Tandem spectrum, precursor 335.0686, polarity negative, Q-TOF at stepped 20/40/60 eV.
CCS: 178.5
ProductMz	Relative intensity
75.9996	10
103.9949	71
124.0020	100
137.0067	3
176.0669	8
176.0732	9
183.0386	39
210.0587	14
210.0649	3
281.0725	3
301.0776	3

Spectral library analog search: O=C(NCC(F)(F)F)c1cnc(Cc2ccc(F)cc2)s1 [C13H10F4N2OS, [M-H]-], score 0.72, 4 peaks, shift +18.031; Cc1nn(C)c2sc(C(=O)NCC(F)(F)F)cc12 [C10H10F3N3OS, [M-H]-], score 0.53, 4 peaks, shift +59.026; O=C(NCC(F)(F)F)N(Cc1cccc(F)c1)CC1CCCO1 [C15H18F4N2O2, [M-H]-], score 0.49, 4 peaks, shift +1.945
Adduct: [M-H]-
Monoisotopic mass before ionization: 336.0755
Predicted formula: C13H15F3N2O3S
Hydrogen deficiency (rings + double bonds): 6
Connectivity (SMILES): COc1cccc(CSCC(=O)NC(=O)NCC(F)(F)F)c1
